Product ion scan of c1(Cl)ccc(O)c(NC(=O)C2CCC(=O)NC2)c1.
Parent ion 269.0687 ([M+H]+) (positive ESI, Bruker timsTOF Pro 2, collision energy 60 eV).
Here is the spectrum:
BEGIN PEAKS
75.024 | 0.12 <C6H3+>
78.035 | 0.12 <C5H4N+>
87.000 | 0.22
90.034 | 0.22 <C6H4N+>
98.063 | 0.13
99.000 | 0.10 <C5H4Cl+>
100.002 | 0.14
102.035 | 0.26 <C7H4N+>
104.057 | 0.13
114.011 | 1.00 <C5H5ClN+>
129.010 | 0.13 <C6H6ClO+>
130.040 | 0.12
139.013 | 0.16
142.006 | 0.40 <C6H5ClNO+>
144.022 | 0.19 <C6H7ClNO+>
166.006 | 0.35 <C8H5ClNO+>
END PEAKS
